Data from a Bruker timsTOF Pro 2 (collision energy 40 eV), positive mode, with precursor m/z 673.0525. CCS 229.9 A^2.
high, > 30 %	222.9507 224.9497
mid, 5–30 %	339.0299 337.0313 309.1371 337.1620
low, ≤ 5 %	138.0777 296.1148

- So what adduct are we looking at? [2M+H]+
- Monoisotopic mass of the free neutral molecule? 336.0222
- What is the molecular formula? C13H13BrN4O2
- Connectivity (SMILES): CNC(=O)C1CN(C(=O)c2cnn3cccc(Br)c23)C1
